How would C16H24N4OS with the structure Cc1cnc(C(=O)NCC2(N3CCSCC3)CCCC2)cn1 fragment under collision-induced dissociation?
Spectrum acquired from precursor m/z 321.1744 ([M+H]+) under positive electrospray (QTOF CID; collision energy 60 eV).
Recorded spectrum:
LOW: 138.066 [C6H8N3O+]; 95.061 [C5H7N2+]; 111.056
MID: 79.055 [C6H7+]; 104.053 [C4H10NS+]; 76.022 [C2H6NS+]; 121.040 [C6H5N2O+]; 66.034; 77.039 [C6H5+]
HIGH: 93.045 [C5H5N2+]; 81.070 [C6H9+]
CCS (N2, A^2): 176.9
